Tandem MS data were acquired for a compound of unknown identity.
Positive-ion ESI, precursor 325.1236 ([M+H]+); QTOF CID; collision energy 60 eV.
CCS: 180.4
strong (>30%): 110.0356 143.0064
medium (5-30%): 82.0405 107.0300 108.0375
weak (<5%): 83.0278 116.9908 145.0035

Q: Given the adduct [M+H]+, what is the neutral mass? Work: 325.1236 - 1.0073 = 324.1163 Da.
formula_candidates=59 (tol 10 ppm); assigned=C15H18ClFN4O; error=+3.1 ppm; rdbe=8
Explaining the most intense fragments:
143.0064 C7H5ClF+, loss of C8H14N4O
110.0356 C4H4N3O+, loss of C11H15ClFN
108.0375 C7H5F+, loss of C8H14ClN4O
107.0300 C7H4F+, loss of C8H15ClN4O
82.0405 C3H4N3+, loss of C12H15ClFNO
Cleaved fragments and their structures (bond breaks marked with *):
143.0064 *Cc1ccc(Cl)c(F)c1
110.0356 *C(=O)Nc1cnn(*)c1
108.0375 *Cc1ccc(*)c(F)c1
107.0300 *Cc1ccc(*)c(F)c1
Record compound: 1-[(4-chloro-3-fluorophenyl)methyl]-1-methyl-3-[1-(propan-2-yl)-1H-pyrazol-4-yl]urea [C15H18ClFN4O] c1c(CN(C)C(=O)Nc2cnn(C(C)C)c2)ccc(Cl)c1F
